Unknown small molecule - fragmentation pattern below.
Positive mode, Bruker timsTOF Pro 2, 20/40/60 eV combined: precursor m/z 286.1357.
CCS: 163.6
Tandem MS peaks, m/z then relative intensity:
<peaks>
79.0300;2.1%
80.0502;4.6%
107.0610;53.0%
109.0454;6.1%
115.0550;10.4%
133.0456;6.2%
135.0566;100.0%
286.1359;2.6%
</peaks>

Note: [M+H]+ assumed; M = 286.1357 - 1.0073 = 285.1284 Da.
Entry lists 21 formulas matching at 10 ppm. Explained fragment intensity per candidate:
C13H17F2N3O2 -1.6 ppm, 100%
C16H16FN3O +2.4 ppm, 100%
C11H19N5O2S +8.7 ppm, 93%
C13H20FN3OS -9.4 ppm, 100%
Tie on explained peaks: C16H16FN3O vs C13H17F2N3O2. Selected C16H16FN3O at +2.4 ppm, RDBE 10.
Interpreting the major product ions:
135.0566 C7H7N2O+, loss of C9H10FN
133.0456 C9H6F+, loss of C7H11N3O
109.0454 C7H6F+, loss of C9H11N3O; fluorobenzyl
Give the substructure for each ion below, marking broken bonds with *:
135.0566 *C(=O)CCc1ccncn1
133.0456 *CCC(*)c1ccccc1F
109.0454 *C(*)c1ccccc1F
Formula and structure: C16H16FN3O; O=C(CCc1ccncn1)N1CCC1c1ccccc1F
